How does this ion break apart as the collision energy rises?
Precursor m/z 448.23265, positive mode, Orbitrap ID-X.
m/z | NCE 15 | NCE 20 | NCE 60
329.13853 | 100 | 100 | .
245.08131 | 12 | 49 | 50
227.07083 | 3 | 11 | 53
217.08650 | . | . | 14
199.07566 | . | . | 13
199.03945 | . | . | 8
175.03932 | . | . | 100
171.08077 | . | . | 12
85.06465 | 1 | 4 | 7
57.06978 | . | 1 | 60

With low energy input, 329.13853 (C19H21O5+) is the prominent product ion; with high energy input, 175.03932 (C10H7O3+) is.
adduct: [M+NH4]+
fragments: 329.13853 C19H21O5+; 245.08131 C14H13O4+; 227.07083 C14H11O3+; 217.08650 C13H13O3+; 199.07566 C13H11O2+; 175.03932 C10H7O3+; 171.08077 C12H11O+; 57.06978 C4H9+
formula: C24H30O7
np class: Shikimates and Phenylpropanoids; Coumarins
smiles: CC(C)CC(=O)OC1c2c(ccc3ccc(=O)oc23)OC(C)(C)C1OC(=O)CC(C)C
reported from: Glehnia littoralis
